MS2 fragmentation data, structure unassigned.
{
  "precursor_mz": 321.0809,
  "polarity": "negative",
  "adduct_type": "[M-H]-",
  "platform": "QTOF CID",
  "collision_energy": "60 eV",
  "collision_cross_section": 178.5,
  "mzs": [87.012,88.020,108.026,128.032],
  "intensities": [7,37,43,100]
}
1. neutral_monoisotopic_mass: 322.0877
2. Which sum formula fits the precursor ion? C14H11F2N4O3-
3. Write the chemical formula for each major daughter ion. 128.032 C6H4F2N-; 108.026 C6H3FN-
4. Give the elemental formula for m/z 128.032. C6H4F2N-
5. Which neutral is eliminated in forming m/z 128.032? C8H7N3O3
6. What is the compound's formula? C14H12F2N4O3
7. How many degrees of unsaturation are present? 10
8. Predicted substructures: amide, benzene ring, aryl fluoride
9. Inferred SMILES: O=C(NCc1nc(C2CC2)no1)C(=O)Nc1cc(F)cc(F)c1
